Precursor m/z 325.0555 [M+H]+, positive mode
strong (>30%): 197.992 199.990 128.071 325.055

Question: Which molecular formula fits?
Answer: C14H17BrN2O2
Question: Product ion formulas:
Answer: 197.992 C8H9BrN+; 128.071 C6H10NO2+
Question: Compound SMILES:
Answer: CCNC(=O)C1CC(=O)N(c2ccc(Br)c(C)c2)C1
Question: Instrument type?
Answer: Bruker timsTOF Pro 2
Question: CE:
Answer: 20 eV
Question: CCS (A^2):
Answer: 169.9
